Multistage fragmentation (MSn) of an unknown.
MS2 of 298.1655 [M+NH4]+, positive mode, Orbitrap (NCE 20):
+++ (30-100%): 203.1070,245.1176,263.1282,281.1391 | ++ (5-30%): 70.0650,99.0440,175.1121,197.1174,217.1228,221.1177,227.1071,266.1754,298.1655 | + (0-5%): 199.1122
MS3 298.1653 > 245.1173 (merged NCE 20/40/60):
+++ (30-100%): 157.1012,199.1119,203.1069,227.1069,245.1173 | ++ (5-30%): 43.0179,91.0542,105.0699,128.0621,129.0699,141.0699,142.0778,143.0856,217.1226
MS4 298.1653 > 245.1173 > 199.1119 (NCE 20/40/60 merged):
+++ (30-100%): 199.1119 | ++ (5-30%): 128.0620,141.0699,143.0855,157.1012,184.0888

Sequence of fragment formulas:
C15H24NO5+ -(H7NO2)-> C15H17O3+ -(CH2O2)-> C14H15O+
{"formula": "C15H20O5", "class": "Lipids and lipid-like molecules > Prenol lipids > Terpene lactones", "np_class": "Terpenoids > Sesquiterpenoids > Guaiane sesquiterpenoids", "smiles": "C=C1C(=O)OC2C1CCC(C)C1(CCC(=O)O1)C2(C)O", "reported_from": "Ambrosia tenuifolia, Ambrosia confertiflora, Ambrosia cordifolia and 4 more"}
